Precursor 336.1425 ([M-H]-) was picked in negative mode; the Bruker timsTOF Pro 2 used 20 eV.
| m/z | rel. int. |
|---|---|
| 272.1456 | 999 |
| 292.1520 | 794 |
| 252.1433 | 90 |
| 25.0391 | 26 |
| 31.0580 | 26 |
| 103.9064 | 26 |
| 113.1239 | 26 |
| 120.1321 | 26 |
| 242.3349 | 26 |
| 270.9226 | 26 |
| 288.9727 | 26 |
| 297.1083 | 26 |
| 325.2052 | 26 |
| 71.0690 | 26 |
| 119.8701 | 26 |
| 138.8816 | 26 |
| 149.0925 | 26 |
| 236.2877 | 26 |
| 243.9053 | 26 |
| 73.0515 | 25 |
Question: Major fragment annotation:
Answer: 292.1520 C17H20F2NO-, 272.1456 C17H19FNO-
Question: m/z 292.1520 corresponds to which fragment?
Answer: C17H20F2NO-
Question: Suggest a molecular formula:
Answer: C18H21F2NO3
Question: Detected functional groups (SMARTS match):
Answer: carboxylic acid, amide, benzene ring, pyrrolidine
Question: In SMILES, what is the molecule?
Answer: C1CC(C(=O)N2CCC(C(=O)O)(c3ccccc3)C2)CCC1(F)F
